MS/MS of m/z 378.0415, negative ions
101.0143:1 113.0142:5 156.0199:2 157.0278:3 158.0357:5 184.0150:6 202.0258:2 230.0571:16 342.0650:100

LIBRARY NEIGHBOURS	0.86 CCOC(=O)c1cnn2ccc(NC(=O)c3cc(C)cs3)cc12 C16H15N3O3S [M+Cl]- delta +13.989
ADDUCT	[M+Cl]-
FORMULA	C17H14ClN3O3
FRAGMENTS	342.0650 C17H13ClN3O3-; 230.0571 C11H8N3O3-; 184.0150 C9H2N3O2-; 158.0357 C8H4N3O-; 113.0142 C7HN2-
RDBE	12
GROUPS	ester; amide; benzene ring; pyridine; pyrazole; aryl chloride
SMILES	c1nn2ccc(NC(=O)c3ccccc3Cl)cc2c1C(=O)OCC
INSTRUMENT	Orbitrap ID-X
COLLISION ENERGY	NCE 15/20/60 merged
